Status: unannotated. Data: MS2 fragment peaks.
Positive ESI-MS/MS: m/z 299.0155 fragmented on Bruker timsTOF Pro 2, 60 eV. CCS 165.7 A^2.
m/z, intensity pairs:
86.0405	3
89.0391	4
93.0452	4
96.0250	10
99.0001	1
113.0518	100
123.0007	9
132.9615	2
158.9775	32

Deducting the [M+H]+ adduct from the precursor gives 299.0155 - 1.0073 = 298.0082 Da.
Mass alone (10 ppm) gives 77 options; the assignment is C13H9Cl2FN2O, error +2.1 ppm, RDBE 9.
The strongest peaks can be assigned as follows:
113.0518 C5H6FN2+, loss of C8H4Cl2O
96.0250 C5H3FN+, loss of C8H7Cl2NO
93.0452 C5H5N2+, loss of C8H5Cl2FO
89.0391 C7H5+, loss of C6H5Cl2FN2O
The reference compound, O=C(Cc1ccc(Cl)cc1Cl)Nc1ccncc1F, has the formula C13H9Cl2FN2O.
